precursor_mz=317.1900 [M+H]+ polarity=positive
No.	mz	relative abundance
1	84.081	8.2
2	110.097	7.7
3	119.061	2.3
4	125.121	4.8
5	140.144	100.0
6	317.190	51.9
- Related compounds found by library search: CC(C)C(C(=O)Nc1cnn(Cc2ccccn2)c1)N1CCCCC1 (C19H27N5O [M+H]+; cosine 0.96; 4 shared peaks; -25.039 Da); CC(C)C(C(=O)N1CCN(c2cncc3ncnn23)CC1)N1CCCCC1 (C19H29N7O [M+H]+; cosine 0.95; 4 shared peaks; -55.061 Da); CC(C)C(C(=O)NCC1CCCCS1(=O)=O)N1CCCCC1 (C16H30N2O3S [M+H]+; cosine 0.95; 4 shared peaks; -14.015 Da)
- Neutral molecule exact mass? 316.1821
- What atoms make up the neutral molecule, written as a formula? C15H28N2O3S
- PRECURSOR_FORMULA: C15H29N2O3S+
- Main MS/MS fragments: 140.144 C9H18N+, 125.121 C8H15N+, 110.097 C7H12N+, 84.081 C5H10N+
- Is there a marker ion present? 84.081 = tetrahydropyridinium (piperidine type)
- Enter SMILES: O=S1(=O)CCCC(NC(=O)C(C(C)C)N2CCCCC2)C1
- Which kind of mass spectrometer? Bruker timsTOF Pro 2
- Which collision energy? 20/40/60 eV combined
- CCS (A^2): 174.8
